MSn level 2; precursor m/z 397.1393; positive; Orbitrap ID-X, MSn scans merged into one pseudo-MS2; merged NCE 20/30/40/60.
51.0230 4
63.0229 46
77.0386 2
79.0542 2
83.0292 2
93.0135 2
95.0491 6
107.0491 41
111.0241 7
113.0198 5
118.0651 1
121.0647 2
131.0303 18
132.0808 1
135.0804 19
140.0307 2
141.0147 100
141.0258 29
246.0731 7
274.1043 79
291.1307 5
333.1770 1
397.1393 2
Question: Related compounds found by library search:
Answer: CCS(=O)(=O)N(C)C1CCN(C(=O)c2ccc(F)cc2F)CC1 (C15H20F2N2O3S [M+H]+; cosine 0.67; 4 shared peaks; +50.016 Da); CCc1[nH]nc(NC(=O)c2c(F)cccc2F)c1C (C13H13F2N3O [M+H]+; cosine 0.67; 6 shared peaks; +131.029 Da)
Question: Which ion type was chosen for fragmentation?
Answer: [M+H]+
Question: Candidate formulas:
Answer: C9H27Cl2N8O3P (-0.1 ppm), C19H22F2N2O3S (+0.3 ppm), C15H21FN8S2 (+1.4 ppm), C11H26F2N4O5S2 (+1.9 ppm), C19H20ClF3N4 (-2.1 ppm); 83 CHNOPSFCl formulas within 5 ppm
Question: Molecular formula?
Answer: C19H22F2N2O3S
Question: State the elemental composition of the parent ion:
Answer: C19H23F2N2O3S+
Question: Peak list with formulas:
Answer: 291.1307 C16H17F2N2O+, 274.1043 C16H14F2NO+, 246.0731 C14H10F2NO+, 141.0147 C7H3F2O+, 113.0198 C6H3F2+
Question: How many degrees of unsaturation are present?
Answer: 9
Question: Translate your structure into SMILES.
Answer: CC(CNS(=O)(=O)C(C)C)c1ccc(NC(=O)c2cc(F)cc(F)c2)cc1
